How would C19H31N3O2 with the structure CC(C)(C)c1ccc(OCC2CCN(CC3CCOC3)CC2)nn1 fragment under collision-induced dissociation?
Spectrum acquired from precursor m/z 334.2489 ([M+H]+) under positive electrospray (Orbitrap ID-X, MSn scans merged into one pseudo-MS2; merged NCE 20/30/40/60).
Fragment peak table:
[43.0178,4] "C2H3O+";
[55.0541,20] "C4H7+";
[57.0697,3] "C4H9+";
[67.0540,6] "C5H7+";
[98.0962,11] "C6H12N+";
[182.1538,100] "C11H20NO+";
[334.2484,4] "C19H32N3O2+"
